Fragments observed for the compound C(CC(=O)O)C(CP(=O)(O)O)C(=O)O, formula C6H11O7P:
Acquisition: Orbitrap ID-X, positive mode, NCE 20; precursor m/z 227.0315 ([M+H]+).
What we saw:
mz = [55.018, 149.000, 163.016, 191.011, 209.021]
y = [11.5, 15.8, 8.0, 51.1, 100.0]
label = ["C3H3O+", "C4H6O4P+", "C5H8O4P+", "C6H8O5P+", "C6H10O6P+"]
